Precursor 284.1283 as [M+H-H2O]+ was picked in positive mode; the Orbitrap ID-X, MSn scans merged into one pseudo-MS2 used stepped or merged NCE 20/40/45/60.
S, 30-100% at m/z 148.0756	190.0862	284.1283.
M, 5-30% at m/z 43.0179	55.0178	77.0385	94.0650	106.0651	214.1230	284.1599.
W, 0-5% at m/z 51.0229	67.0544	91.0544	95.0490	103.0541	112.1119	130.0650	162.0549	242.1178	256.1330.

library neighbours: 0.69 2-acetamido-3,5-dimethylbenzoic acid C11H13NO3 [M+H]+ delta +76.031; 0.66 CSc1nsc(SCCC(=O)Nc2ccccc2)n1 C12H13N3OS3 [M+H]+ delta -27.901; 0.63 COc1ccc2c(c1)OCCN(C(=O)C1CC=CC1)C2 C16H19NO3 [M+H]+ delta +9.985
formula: C17H19NO4
diagnostic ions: 77.0385 = phenyl
smiles: CC(=O)c1cccc(NC(=O)C2C3CCC(C3)C2C(=O)O)c1
